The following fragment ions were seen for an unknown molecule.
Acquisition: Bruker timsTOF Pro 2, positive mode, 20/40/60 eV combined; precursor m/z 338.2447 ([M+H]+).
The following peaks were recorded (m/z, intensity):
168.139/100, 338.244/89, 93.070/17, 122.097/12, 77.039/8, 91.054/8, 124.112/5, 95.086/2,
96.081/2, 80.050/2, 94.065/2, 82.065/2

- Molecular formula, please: C18H31N3O3
- Structure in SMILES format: CCOC1CC2(CCN(CC(=O)N3CCCC(NC(C)=O)C3)C2)C1
